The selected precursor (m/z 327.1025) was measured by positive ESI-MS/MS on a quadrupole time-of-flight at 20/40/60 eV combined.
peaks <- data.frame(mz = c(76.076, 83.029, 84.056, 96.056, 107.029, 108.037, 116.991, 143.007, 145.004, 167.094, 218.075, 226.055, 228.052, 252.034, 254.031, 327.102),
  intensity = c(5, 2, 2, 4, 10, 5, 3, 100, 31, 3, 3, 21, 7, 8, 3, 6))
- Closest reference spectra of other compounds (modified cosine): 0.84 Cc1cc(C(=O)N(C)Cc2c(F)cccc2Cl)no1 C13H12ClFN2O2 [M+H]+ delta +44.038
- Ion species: [M+H]+
- Which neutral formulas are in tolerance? C14H16ClFN4O2 (+2.0 ppm), C11H14N6O6 (-6.9 ppm), C11H19F5O3S (-7.0 ppm), C11H17ClF6N2 (-9.9 ppm); 73 CHNOPSFCl formulas within 10 ppm
- What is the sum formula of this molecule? C14H16ClFN4O2
- Assigned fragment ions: 252.034 C11H8ClFN3O+; 226.055 C10H10ClFN3+; 143.007 C7H5ClF+; 107.029 C7H4F+; 76.076 C3H10NO+
- The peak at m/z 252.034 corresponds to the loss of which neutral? C3H9NO
- Molecular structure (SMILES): CC(CO)NC(=O)Nc1ccnn1Cc1ccc(Cl)c(F)c1
